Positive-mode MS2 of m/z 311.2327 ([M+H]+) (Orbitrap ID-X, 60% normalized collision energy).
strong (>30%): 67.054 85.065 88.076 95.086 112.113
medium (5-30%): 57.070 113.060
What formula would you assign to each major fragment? 112.113 C7H14N+, 95.086 C7H11+, 88.076 C4H10NO+, 85.065 C5H9O+, 67.054 C5H7+
Provide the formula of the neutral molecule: C17H30N2O3
Deduced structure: O=C(NCC1(N2CCOCC2)CCCCC1)C1CCCOC1
